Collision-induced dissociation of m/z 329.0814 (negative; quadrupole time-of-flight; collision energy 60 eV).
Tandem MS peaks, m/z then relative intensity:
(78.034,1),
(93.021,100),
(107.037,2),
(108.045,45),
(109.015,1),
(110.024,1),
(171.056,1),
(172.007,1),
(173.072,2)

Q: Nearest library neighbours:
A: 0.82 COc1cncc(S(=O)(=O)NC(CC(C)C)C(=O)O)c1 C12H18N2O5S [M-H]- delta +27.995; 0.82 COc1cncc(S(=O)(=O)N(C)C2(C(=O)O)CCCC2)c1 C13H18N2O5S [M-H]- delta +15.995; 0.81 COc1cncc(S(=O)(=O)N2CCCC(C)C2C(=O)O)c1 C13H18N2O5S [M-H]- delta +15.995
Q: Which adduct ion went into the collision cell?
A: [M-H]-
Q: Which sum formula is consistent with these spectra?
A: C13H18N2O6S
Q: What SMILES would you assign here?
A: COCC1(C(=O)O)CCCN1S(=O)(=O)c1cncc(OC)c1
Q: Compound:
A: 2-(methoxymethyl)-1-[(5-methoxypyridin-3-yl)sulfonyl]pyrrolidine-2-carboxylic acid
